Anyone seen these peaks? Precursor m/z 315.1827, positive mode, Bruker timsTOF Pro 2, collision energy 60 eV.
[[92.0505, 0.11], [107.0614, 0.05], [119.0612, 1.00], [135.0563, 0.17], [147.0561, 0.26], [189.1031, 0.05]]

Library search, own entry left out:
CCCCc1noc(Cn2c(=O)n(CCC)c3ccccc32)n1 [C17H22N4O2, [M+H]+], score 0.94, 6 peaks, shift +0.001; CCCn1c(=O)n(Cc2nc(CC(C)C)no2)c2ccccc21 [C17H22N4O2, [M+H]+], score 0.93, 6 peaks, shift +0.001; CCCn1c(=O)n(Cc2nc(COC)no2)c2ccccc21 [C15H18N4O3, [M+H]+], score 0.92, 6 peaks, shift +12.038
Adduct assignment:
[M+H]+
What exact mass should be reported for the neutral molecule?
314.1743
Formula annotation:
C17H22N4O2
Calculate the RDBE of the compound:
9
Structure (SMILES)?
C(CC)n1c(=O)n(Cc2nc(C(C)(C)C)no2)c2ccccc21
